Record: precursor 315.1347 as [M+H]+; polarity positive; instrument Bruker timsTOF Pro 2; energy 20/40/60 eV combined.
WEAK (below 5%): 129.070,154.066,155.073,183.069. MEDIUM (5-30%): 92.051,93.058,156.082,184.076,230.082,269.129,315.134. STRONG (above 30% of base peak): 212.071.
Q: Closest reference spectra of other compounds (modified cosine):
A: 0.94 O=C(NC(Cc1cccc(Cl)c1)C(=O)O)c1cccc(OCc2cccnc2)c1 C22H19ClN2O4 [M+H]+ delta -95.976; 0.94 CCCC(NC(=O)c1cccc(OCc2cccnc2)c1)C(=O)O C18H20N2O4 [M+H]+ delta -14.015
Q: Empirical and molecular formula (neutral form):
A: C17H18N2O4
Q: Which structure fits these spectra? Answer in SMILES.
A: C(=O)(NC(CC)C(=O)O)c1cccc(OCc2cccnc2)c1
